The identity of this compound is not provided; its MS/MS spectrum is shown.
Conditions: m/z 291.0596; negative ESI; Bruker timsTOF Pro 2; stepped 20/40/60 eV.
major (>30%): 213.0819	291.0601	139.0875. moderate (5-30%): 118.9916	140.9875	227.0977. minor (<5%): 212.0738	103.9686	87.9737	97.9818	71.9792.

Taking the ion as [M-H]-, the neutral mass is 291.0596 + 1.0073 = 292.0669 Da.
My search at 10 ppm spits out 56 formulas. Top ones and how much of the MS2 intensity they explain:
C9H16N4O3S2 +1.7 ppm, 100%
C7H18FN2O5PS +3.7 ppm, 100%
C14H13FN2O2S -4.5 ppm, 93%
Result: C9H16N4O3S2 (+1.7 ppm, RDBE 4). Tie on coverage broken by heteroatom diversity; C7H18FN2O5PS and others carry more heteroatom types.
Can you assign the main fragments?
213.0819 C8H13N4OS-, loss of CH2O2S
212.0738 C8H12N4OS-, loss of CH3O2S
140.9875 C3HN4OS-, loss of C6H14O2S
Pieces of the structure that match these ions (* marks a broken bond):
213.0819 *Nc1nnc(NC(=O)C(C)(C)CC)s1
212.0738 *Nc1nnc(NC(=O)C(C)(C)CC)s1
140.9875 *Nc1nnc(NC(*)=O)s1
Note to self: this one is CCC(C)(C)C(=O)Nc1nnc(NS(C)(=O)=O)s1, C9H16N4O3S2.
Be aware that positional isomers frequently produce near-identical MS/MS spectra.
